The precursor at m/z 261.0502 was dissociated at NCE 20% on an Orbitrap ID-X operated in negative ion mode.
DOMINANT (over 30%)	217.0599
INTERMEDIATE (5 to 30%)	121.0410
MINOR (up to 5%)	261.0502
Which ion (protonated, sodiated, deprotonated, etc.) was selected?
[M-H]-
Predicted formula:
C10H9F3N2O3
Exercise: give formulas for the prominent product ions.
217.0599 C9H8F3N2O-; 121.0410 C6H5N2O-
Structure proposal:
O=C(O)c1cccc(C(=O)NCCC(F)(F)F)n1
